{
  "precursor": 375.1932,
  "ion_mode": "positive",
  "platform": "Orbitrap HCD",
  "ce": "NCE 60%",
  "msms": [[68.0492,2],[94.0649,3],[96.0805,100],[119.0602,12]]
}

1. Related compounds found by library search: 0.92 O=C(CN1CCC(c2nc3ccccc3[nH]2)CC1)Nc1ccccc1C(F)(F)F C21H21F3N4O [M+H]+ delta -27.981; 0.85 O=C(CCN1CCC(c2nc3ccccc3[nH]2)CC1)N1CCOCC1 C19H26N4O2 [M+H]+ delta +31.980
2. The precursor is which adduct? [M+H]+
3. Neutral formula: C21H22N6O
4. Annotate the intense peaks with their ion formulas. 119.0602 C7H7N2+, 96.0805 C6H10N+
5. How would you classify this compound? N-phenylureas
6. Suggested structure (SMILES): c1(NC(=O)NC2CCN(C)C(c3nc4ccccc4[nH]3)C2)ccc(C#N)cc1
7. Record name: Glasdegib
